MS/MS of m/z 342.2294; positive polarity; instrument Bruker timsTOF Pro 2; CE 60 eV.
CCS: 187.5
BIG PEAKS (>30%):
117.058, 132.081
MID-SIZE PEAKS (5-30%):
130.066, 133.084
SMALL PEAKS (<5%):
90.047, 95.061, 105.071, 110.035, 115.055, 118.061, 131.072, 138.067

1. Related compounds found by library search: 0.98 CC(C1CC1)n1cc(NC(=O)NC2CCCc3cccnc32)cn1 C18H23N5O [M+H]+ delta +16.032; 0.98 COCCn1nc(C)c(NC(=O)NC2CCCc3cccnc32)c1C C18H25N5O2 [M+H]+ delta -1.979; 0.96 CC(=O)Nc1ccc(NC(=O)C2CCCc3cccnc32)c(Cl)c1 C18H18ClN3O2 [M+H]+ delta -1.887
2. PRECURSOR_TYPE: [M+H]+
3. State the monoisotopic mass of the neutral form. 341.2216
4. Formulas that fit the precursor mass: C19H27N5O (+1.7 ppm), C18H32ClN3O (-3.7 ppm), C13H29F2N5O3 (-5.0 ppm), C16H31N5OS (-8.2 ppm), C19H32FNOS (+9.6 ppm); 18 CHNOPSFCl formulas within 10 ppm
5. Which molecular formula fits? C19H27N5O
6. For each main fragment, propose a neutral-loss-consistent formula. 132.081 C9H10N+; 130.066 C9H8N+; 117.058 C8H7N+; 115.055 C9H7+
7. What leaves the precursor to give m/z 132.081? C10H18N4O
8. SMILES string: CCc1c(NC(=O)NC2CCCc3cccnc32)cnn1CC(C)C
